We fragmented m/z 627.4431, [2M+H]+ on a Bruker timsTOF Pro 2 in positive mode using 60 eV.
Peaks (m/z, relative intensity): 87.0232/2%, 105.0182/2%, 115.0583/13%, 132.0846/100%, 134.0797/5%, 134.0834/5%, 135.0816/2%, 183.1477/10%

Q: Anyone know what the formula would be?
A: C16H31N3OS
Q: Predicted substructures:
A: tertiary amine; urea; thioether
Q: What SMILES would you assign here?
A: CC1CCSCCN1C(=O)NC1CCC(CN(C)C)CC1
